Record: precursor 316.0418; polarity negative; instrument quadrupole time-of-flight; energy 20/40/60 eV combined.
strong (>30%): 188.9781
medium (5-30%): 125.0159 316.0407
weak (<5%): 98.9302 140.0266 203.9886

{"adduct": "[M-H]-", "fragments": "203.9886 C7H7ClNO2S-, 188.9781 C7H6ClO2S-, 125.0159 C7H6Cl-", "formula": "C13H16ClNO4S", "smiles": "Cc1ccc(Cl)c(S(=O)(=O)N2CCCC2(C)C(=O)O)c1"}
